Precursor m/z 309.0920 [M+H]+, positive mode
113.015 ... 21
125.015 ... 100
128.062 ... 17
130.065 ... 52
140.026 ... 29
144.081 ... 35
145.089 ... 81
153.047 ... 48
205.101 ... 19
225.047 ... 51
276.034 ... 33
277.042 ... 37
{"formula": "C16H18Cl2N2", "fragments": "277.042 C15H13Cl2N+, 145.089 C10H11N+, 125.015 C7H6Cl+", "diagnostic_ions": "125.015 = chlorobenzyl", "smiles": "c1cc(Cl)ccc1C(C)(N)C(C)(N)c1ccc(Cl)cc1", "instrument": "Orbitrap ID-X", "collision_energy": "NCE 60"}
